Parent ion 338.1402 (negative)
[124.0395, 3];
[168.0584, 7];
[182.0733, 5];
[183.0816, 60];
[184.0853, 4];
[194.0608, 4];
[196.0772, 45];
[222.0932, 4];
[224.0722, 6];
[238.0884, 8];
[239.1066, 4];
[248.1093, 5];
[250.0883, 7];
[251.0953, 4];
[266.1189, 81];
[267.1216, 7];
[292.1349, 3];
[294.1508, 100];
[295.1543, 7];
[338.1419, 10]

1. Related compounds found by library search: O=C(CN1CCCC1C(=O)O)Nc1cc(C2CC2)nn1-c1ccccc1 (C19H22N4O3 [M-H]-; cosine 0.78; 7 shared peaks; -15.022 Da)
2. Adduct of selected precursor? [M-H]-
3. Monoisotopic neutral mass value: 339.1471
4. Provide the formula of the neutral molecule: C20H21NO4
5. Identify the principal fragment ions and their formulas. 294.1508 C19H20NO2-; 266.1189 C17H16NO2-; 238.0884 C15H12NO2-; 196.0772 C13H10NO-; 183.0816 C13H11O-
6. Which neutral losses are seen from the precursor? CO2 (carbon dioxide) to 294.1508
7. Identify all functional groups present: carboxylic acid, amide, methoxy, benzene ring
8. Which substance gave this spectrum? (1s,3s)-3-[({3'-methoxy-[1,1'-biphenyl]-4-yl}methyl)carbamoyl]cyclobutane-1-carboxylic acid
9. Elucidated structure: COc1cccc(-c2ccc(CNC(=O)C3CC(C(=O)O)C3)cc2)c1
10. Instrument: Bruker timsTOF Pro 2
11. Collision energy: 40 eV
12. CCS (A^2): 194.0
